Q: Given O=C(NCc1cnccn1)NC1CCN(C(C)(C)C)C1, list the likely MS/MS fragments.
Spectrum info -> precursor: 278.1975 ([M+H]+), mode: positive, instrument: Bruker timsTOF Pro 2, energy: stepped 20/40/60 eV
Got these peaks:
strong (>30%): 87.0932 113.0717 278.1986
medium (5-30%): 70.0654 93.0450 110.0733 143.1551 169.1336
Ion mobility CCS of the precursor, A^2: 165.7
